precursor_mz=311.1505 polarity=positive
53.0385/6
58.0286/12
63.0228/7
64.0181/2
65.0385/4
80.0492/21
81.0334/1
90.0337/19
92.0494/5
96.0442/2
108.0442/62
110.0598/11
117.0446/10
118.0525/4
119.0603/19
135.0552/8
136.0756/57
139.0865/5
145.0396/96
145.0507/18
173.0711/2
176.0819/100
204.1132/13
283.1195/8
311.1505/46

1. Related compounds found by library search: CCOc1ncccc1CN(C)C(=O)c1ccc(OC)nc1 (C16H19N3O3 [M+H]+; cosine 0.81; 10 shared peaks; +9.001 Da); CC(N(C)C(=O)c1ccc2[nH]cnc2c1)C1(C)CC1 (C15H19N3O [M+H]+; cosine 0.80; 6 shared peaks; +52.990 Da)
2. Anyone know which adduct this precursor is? [M+H]+
3. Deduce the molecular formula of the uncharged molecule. C17H18N4O2
4. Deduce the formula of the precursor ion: C17H19N4O2+
5. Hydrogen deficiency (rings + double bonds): 11
6. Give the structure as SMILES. CCOc1ncccc1CN(C)C(=O)c1ccc2nc[nH]c2c1
7. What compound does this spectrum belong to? N-[(2-ETHOXYPYRIDIN-3-YL)METHYL]-N-METHYL-1H-1,3-BENZODIAZOLE-5-CARBOXAMIDE
8. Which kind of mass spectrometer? Orbitrap ID-X, MSn scans merged into one pseudo-MS2
9. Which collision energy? NCE 20/30/40/60 merged
